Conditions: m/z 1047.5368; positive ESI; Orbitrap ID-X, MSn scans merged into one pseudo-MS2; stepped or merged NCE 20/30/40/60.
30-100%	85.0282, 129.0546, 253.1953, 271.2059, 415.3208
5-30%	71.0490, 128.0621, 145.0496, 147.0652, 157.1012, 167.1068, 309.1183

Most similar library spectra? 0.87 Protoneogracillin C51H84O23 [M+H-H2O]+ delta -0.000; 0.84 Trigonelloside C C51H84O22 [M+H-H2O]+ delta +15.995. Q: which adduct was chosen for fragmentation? [M+H-H2O]+. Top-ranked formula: C51H84O23. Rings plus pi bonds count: 10. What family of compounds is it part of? Steroidal glycosides. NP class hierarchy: Terpenoids > Steroids > Furostane steroids. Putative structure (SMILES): OCC1OC(OC2CCC3(C)C(=CCC4C3CCC3(C)C4CC4OC(O)(CCC(C)COC5OC(CO)C(O)C(O)C5O)C(C)C43)C2)C(OC2OC(C)C(O)C(O)C2O)C(O)C1OC1OC(CO)C(O)C(O)C1O. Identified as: Protodeltonin. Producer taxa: Balanites aegyptiaca, Trigonella foenum-graecum, Dioscorea sinoparviflora and 5 more.
